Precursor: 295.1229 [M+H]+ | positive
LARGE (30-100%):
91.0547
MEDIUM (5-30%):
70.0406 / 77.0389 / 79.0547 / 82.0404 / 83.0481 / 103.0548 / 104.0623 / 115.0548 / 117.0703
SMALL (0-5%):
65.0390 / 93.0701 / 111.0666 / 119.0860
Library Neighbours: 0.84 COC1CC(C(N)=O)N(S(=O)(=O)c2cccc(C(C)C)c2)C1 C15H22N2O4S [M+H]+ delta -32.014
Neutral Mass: 294.1150
Formula: C13H18N4O2S
Diagnostic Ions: 91.0547 = benzyl/tropylium, 77.0389 = phenyl
Groups: sulfonamide, benzene ring
Smiles: CC(C)c1cccc(S(=O)(=O)N(C)Cc2nnc[nH]2)c1
Instrument: Bruker timsTOF Pro 2
Collision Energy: 60 eV
Ccs: 173.8
